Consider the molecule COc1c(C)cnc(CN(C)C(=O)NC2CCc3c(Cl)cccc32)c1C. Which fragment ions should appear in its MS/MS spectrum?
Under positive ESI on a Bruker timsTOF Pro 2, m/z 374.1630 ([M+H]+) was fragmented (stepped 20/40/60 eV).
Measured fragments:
big peaks [over 30%]: 150.092, 181.135
mid-size peaks [5 to 30%]: 93.070, 120.081
small peaks [up to 5%]: 77.040, 91.055, 115.055, 116.063, 151.032, 207.114
Ion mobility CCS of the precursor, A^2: 196.0
